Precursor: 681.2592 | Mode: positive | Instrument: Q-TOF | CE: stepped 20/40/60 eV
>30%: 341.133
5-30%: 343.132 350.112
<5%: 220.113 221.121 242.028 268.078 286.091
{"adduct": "[2M+H]+", "formula": "C16H21FN2O3S", "fragments": "242.028 C10H9FNO3S+; 220.113 C13H15FNO+", "name": "5-(azepane-1-carbonyl)-N-cyclopropyl-2-fluorobenzene-1-sulfonamide", "smiles": "O=C(c1ccc(F)c(S(=O)(=O)NC2CC2)c1)N1CCCCCC1"}
